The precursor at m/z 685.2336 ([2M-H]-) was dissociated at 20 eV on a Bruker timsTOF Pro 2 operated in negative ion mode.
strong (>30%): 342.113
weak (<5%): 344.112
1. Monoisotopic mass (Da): 343.1202
2. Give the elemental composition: C14H21N3O5S
